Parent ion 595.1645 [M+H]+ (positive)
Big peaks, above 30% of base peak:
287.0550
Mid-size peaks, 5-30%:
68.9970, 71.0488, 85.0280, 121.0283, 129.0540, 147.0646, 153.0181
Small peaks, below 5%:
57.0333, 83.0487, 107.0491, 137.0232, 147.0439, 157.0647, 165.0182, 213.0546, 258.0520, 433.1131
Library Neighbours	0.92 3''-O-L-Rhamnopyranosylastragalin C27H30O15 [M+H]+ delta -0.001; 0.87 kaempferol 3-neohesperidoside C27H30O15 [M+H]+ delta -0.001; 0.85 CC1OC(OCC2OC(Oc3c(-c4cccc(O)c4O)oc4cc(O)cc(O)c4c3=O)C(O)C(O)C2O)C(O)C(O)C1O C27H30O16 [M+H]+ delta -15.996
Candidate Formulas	C22H32FN4O10PS (+1.9 ppm), C27H30O15 (-2.1 ppm), C18H30Cl2F6N6O5 (+2.2 ppm), C24H31Cl2F3N6O2S (+2.3 ppm); 453 CHNOPSFCl formulas within 5 ppm
Formula	C27H30O15
Class	Phenylpropanoids and polyketides / Flavonoids
Np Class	Shikimates and Phenylpropanoids > Flavonoids
Smiles	CC1OC(Oc2c(-c3ccc(O)cc3)oc3cc(O)cc(O)c3c2=O)C(OC2OC(CO)C(O)C(O)C2O)C(O)C1O
Name	Kaempferol-3-O-glucosyl(1-2)rhamnoside
Main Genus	Ginkgo
Instrument	Orbitrap ID-X, MSn scans merged into one pseudo-MS2
Collision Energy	NCE 15/20/40/60 merged
